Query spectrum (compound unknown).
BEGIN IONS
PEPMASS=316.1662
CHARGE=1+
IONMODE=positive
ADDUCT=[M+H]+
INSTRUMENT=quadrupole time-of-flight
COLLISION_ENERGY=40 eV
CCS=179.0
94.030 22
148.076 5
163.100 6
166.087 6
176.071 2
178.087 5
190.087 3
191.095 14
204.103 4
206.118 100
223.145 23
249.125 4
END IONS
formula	C17H21N3O3
smiles	COc1cc(OC)cc(N2CCC(NC(=O)c3ccc[nH]3)C2)c1
